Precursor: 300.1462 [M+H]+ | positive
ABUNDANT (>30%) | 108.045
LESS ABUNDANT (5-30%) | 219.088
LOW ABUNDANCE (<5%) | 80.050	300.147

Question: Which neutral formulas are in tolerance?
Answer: C15H17N5O2 (+2.3 ppm), C12H21ClF3N3 (+4.4 ppm), C9H22ClN5O4 (+9.7 ppm), C10H15F2N9 (-9.8 ppm); 26 CHNOPSFCl formulas within 10 ppm
Question: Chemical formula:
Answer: C15H17N5O2
Question: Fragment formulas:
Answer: 219.088 C10H11N4O2+, 108.045 C6H6NO+
Question: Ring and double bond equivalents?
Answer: 10
Question: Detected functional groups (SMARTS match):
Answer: amide; pyridine; pyrazole
Question: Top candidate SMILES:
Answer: CCn1c(C)cc2[nH]nc(NC(=O)c3cccn3C)c2c1=O
Question: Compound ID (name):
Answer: N-{5-ethyl-6-methyl-4-oxo-1H,4H,5H-pyrazolo[4,3-c]pyridin-3-yl}-1-methyl-1H-pyrrole-2-carboxamide
Question: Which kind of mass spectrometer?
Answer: Bruker timsTOF Pro 2
Question: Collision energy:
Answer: 20 eV
Question: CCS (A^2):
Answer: 170.0
